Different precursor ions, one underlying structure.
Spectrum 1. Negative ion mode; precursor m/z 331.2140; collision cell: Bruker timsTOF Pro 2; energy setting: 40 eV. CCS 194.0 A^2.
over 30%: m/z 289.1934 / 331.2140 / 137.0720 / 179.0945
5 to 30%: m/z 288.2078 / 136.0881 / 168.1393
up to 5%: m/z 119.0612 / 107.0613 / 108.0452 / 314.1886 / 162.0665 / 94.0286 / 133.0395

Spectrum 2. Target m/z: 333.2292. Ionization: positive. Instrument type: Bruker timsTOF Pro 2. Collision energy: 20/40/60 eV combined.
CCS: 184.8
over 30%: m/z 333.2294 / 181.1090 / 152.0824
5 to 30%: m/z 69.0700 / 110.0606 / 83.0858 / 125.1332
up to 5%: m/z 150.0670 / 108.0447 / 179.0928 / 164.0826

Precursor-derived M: 332.2213 from 331.2140 as [M-H]-; 332.2219 from 333.2292 as [M+H]+.
Assigned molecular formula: C18H28N4O2. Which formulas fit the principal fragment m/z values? from the [M-H]- precursor, 288.2078 C17H26N3O-, 179.0945 C8H11N4O-, 168.1393 C10H18NO-, 137.0720 C7H9N2O-, 136.0881 C7H10N3-. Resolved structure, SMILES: C1C(C(=O)N2CCC(c3cc(O)nc(N)n3)C2)CC(C)CC1(C)C.
